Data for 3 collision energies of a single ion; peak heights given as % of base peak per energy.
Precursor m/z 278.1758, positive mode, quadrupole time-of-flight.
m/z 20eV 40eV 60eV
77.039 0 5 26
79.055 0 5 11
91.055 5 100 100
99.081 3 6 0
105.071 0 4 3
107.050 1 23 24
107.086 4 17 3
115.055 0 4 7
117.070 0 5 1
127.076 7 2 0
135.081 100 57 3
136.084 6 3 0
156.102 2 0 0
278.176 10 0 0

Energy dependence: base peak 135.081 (C9H11O+) at low CE -> 91.055 (C7H7+) at high CE.
Name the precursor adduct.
[M+H]+
Which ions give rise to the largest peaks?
135.081 C9H11O+; 107.086 C8H11+; 107.050 C7H7O+; 91.055 C7H7+; 79.055 C6H7+; 77.039 C6H5+
Which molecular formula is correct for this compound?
C16H23NO3
Canonical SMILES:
CCOc1ccccc1CNC(=O)C1CCCOC1C
Which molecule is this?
N-[(2-ethoxyphenyl)methyl]-2-methyloxane-3-carboxamide
